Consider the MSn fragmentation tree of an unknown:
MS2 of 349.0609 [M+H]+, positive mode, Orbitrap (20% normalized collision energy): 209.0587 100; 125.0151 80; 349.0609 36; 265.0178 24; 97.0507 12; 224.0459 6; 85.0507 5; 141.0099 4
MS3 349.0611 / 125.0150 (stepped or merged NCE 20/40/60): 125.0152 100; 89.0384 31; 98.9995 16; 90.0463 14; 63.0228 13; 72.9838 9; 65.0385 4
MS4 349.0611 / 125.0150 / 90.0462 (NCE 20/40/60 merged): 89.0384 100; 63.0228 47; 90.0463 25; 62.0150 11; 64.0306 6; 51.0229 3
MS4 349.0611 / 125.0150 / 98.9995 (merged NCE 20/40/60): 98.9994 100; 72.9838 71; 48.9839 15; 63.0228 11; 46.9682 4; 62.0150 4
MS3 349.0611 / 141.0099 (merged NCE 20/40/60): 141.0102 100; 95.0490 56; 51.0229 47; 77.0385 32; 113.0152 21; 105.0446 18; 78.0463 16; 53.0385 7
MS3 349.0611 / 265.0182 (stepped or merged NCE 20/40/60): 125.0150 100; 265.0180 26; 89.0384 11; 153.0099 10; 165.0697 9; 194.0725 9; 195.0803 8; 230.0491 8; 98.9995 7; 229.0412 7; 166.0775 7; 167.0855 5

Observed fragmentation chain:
C16H15Cl2N4O+, minus C9H9ClN4O gives C7H6Cl+, minus Cl gives C7H6+
C16H15Cl2N4O+, minus C9H9ClN4O gives C7H6Cl+, minus C2H2 gives C5H4Cl+
C16H15Cl2N4O+, minus C9H9ClN4 gives C7H6ClO+
C16H15Cl2N4O+, minus C2H4N4 gives C14H11Cl2O+
FORMULA: C16H14Cl2N4O
SMILES: Clc1ccc(OCc2ccccc2Cl)c(CNc2ncn[nH]2)c1
